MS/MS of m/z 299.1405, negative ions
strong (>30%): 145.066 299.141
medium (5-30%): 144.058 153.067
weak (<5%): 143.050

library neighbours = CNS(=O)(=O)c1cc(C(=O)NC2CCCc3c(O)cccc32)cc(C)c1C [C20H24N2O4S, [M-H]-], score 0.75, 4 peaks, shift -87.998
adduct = [M-H]-
formula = C17H20N2O3
rdbe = 9
smiles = Cc1cc2occ(C(=O)NCC3CCCC(=O)N3)c2cc1C
instrument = Bruker timsTOF Pro 2
collision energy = stepped 20/40/60 eV
ccs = 179.5
